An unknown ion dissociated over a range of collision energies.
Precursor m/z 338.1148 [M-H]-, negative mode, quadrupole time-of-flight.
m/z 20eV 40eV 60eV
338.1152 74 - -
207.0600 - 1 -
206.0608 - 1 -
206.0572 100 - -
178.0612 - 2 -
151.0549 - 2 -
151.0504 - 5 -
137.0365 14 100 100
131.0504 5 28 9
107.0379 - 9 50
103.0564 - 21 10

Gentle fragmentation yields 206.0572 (C9H8N3O3-) as the main ion, while stronger fragmentation makes 137.0365 (C6H5N2O2-) the main ion.
Fragments: 206.0572 C9H8N3O3-; 137.0365 C6H5N2O2-; 131.0504 C9H7O-; 107.0379 C6H5NO-; 103.0564 C8H7-
Formula: C18H17N3O4
Smiles: Cc1c(C(=O)NCCNc2ccc([N+](=O)[O-])cc2)oc2ccccc12
